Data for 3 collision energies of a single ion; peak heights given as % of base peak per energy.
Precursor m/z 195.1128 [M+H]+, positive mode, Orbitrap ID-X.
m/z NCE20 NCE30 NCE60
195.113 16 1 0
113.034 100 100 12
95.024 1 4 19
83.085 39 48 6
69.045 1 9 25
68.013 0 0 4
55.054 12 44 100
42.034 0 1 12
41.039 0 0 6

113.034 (C4H5N2O2+) rules the low-energy spectrum, and 55.054 (C4H7+) rules the high-energy one.
Fragments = 113.034 C4H5N2O2+; 95.024 C4H3N2O+; 83.085 C6H11+; 69.045 C3H5N2+; 55.054 C4H7+
Formula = C10H14N2O2
Smiles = O=C(O)c1cnn(C2CCCCC2)c1
